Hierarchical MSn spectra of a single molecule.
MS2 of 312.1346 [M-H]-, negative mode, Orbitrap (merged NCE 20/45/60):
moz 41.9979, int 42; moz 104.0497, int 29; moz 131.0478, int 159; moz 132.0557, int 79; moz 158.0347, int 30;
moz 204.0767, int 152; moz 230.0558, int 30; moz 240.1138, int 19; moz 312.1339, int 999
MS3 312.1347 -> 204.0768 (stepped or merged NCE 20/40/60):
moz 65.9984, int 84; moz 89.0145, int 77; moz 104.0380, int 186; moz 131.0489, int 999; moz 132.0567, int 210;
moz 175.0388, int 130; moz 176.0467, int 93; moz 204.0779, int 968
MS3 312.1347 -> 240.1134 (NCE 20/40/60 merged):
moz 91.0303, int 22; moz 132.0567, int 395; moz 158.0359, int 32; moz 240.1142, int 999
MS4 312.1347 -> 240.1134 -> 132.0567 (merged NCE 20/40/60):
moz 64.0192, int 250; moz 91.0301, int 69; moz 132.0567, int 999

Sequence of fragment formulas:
C17H18N3O3- -(C7H8O)-> C10H10N3O2-
C17H18N3O3- -(C3H4O2)-> C14H14N3O- -(C7H8O)-> C7H6N3-
formula: C17H19N3O3
smiles: CCOC(=O)c1cnn2ccc(NC(=O)C3CC=CCC3)cc12
